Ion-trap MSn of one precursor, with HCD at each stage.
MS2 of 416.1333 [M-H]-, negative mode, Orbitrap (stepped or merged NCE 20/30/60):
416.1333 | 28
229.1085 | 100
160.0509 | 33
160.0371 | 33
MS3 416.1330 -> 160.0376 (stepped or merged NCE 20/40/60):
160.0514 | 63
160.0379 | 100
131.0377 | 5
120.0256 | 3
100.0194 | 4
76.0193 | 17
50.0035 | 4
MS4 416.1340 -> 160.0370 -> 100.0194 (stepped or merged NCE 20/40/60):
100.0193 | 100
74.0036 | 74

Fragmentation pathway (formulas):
C20H17F3N5O2- -(C13H12N4O2)-> C7H5F3N- -(F3H3)-> C7H2N-
Question: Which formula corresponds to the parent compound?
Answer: C20H18F3N5O2
Question: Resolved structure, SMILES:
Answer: o1cccc1-c1ccc(N2CCN(C(=O)Nc3ccc(C(F)(F)F)cc3)CC2)nn1
